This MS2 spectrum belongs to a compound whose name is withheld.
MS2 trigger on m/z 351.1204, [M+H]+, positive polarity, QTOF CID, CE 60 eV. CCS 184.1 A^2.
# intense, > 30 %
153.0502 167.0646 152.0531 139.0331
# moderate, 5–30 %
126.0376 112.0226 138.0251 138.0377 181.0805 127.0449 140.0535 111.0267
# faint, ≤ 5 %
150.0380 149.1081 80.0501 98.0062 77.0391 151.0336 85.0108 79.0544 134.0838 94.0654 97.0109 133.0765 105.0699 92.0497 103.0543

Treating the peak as [M+H]+ leaves a neutral of 351.1204 - 1.0073 = 350.1131 Da.
Of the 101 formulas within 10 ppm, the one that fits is C17H22N2O2S2 (+2.4 ppm, RDBE 8).
Candidate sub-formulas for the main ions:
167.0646 C8H11N2S+, loss of C9H12O2S
152.0531 C8H10NS+, loss of C9H13NO2S
139.0331 C6H7N2S+, loss of C11H16O2S
138.0377 C7H8NS+, loss of C10H15NO2S
138.0251 C6H6N2S+, loss of C11H17O2S
126.0376 C6H8NS+, loss of C11H15NO2S
112.0226 C5H6NS+, loss of C12H17NO2S
Which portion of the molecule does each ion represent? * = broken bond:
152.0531 *C1CCCc2nc(C)sc21
126.0376 *CCc1nc(C)sc1*
112.0226 *Cc1nc(C)sc1*
Compound: c12nc(C)sc1C(N(C)S(=O)(=O)c1cccc(CC)c1)CCC2; Formula: C17H22N2O2S2
Because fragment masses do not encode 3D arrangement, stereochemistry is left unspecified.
